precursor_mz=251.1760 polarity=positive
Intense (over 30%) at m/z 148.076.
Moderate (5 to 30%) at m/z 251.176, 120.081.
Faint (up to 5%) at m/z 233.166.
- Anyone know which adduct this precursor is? [M+H]+
- State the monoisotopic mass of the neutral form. 250.1681
- Formula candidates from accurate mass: C11H23FN2O3 (-2.2 ppm), C14H22N2O2 (+2.4 ppm), C9H23ClN6 (+5.8 ppm), C7H19FN8O (+8.5 ppm); 7 CHNOPSFCl formulas within 10 ppm
- Which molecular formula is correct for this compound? C14H22N2O2
- Which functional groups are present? amide, alcohol, pyridine
- SMILES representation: CC(C)C(O)CNC(=O)CCCc1ccccn1
- MS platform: Bruker timsTOF Pro 2
- Energy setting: 20 eV
- Collision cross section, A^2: 161.9
